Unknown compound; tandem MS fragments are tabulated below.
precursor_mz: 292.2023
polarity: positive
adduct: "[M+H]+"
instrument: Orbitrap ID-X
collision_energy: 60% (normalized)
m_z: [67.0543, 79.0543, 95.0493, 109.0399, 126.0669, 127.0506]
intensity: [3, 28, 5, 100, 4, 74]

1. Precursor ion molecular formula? C16H26N3O2+
2. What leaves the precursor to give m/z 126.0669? C11H18O
3. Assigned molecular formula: C16H25N3O2
4. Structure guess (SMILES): CCC(CC)n1nc(C)cc1C(=O)NC1C=CC(CO)C1
